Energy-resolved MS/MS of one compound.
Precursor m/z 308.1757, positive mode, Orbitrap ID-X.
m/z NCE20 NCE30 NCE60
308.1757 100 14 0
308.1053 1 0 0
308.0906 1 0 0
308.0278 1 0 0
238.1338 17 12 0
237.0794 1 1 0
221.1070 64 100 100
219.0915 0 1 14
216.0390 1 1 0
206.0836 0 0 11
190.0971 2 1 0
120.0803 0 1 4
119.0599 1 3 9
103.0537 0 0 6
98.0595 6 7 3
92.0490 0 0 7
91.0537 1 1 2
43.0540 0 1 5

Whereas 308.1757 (C19H22N3O+) is the most intense fragment under gentle conditions, 221.1070 (C15H13N2+) prevails under harsh ones.
By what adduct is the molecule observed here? [M+H]+
Write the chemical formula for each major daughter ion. 238.1338 C15H16N3+; 221.1070 C15H13N2+; 219.0915 C15H11N2+
Elemental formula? C19H21N3O
SMILES: CC(C)C(=O)NC(Cc1ccccc1)c1nc2ccccc2[nH]1
